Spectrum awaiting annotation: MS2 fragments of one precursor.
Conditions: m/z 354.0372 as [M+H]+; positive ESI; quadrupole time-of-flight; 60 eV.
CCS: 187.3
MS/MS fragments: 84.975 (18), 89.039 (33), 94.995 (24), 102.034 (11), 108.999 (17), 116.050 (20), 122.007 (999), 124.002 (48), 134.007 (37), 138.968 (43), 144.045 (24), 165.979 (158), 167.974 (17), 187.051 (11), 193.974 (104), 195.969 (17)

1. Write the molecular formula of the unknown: C17H11N3O2S2
2. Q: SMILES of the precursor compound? O=C(Nc1cccc(-c2ncco2)c1)c1csc(-c2cccs2)n1
